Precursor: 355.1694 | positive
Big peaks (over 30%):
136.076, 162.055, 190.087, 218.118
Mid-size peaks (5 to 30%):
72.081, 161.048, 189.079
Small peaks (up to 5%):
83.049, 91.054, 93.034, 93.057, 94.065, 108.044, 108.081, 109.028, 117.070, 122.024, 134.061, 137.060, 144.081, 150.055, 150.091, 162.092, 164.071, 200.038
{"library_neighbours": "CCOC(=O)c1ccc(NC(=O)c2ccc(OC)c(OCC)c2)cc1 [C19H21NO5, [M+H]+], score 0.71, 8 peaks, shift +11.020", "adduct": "[M+H]+", "neutral_mass": "354.1613", "formula": "C17H26N2O4S", "precursor_ion": "C17H27N2O4S+", "smiles": "CCOc1ccc(S(=O)(=O)N(CC)CC)cc1NC(=O)C1CCC1", "name": "N-[5-(diethylsulfamoyl)-2-ethoxyphenyl]cyclobutanecarboxamide", "instrument": "Bruker timsTOF Pro 2", "collision_energy": "40 eV", "ccs": "185.3"}
